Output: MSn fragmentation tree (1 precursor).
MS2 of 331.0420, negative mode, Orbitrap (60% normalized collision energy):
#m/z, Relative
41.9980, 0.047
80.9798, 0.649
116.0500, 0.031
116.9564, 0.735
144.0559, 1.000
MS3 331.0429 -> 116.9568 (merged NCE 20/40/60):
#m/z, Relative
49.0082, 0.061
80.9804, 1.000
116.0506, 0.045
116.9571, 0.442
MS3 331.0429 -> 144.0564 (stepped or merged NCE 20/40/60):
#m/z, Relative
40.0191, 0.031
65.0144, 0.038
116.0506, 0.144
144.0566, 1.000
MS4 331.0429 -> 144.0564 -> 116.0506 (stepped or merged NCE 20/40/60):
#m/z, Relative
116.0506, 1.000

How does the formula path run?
C15H12ClN4OS- -(C11H10N4O)-> C4H2ClS-
C15H12ClN4OS- -(C7H6ClNOS)-> C8H6N3- -(N2)-> C8H6N-
ADDUCT: [M-H]-
FORMULA: C15H13ClN4OS
SMILES: O=C(NCCn1ccc(-c2ccncc2)n1)c1ccc(Cl)s1
